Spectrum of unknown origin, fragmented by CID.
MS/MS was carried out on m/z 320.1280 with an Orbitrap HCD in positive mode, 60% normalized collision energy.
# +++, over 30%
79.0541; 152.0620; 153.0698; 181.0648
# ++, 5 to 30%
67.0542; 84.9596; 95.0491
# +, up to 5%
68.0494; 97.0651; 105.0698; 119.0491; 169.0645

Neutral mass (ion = [M+H-H2O]+): 320.1280 + 17.0033 = 337.1313 Da.
Candidates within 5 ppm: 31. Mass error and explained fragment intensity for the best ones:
C20H19NO4 -0.4 ppm, 95%
C10H17F2N7O4 +0.8 ppm, 95%
C15H20ClN5O2 +2.2 ppm, 95%
Coverage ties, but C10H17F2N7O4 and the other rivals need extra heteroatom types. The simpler C20H19NO4 is right (-0.4 ppm; RDBE 12).
Assign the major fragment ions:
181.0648 C13H9O+, loss of C7H9NO2
153.0698 C12H9+, loss of C8H9NO3
152.0620 C12H8+, loss of C8H10NO3
95.0491 C6H7O+, loss of C14H11NO2
79.0541 C6H7+, loss of C14H11NO3
Product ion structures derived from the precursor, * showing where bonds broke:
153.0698 *c1ccccc1-c1ccccc1*
152.0620 *c1ccccc1-c1ccccc1*
95.0491 *C1CC2CCC1O2
Our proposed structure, O=C(O)c1ccccc1-c1ccccc1C(=O)NC1CC2CCC1O2, matches the formula C20H19NO4.
